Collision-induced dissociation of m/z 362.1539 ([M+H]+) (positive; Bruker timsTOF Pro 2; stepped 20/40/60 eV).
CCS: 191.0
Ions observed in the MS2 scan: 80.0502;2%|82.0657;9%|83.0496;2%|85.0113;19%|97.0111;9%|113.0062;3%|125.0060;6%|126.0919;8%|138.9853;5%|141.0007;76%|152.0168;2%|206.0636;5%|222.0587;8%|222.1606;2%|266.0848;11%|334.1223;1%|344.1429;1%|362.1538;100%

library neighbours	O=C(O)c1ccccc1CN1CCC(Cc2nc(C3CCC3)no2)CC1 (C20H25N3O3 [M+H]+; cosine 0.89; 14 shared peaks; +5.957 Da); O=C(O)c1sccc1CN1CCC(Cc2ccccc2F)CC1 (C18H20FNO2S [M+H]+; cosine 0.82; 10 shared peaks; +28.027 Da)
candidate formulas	C14H26ClF2NO5 (-0.4 ppm), C18H23N3O3S (+1.7 ppm), C9H28N7O2PS2 (-4.8 ppm), C12H23ClF3N5O2 (-7.2 ppm); 77 CHNOPSFCl formulas within 10 ppm
formula	C18H23N3O3S
precursor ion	C18H24N3O3S+
smiles	O=C(O)c1sccc1CN1CCC(Cc2nc(C3CCC3)no2)CC1
name	3-({4-[(3-cyclobutyl-1,2,4-oxadiazol-5-yl)methyl]piperidin-1-yl}methyl)thiophene-2-carboxylic acid
